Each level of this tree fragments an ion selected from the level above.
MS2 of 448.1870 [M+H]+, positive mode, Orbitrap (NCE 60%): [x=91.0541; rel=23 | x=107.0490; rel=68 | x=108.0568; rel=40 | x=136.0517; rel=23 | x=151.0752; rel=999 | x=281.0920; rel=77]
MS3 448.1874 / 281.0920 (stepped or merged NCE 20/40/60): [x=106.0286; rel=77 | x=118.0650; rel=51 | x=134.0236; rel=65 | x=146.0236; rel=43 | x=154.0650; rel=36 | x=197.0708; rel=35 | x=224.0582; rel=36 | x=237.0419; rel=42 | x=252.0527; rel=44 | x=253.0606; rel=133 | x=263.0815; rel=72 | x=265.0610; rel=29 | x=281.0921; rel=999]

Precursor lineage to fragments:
C25H26N3O5+, minus C9H13NO2 gives C16H13N2O3+
{"formula": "C25H25N3O5", "smiles": "CCN1C(=O)c2cc(NC(=O)NCc3ccc(OC)c(OC)c3)ccc2Oc2ccccc21"}
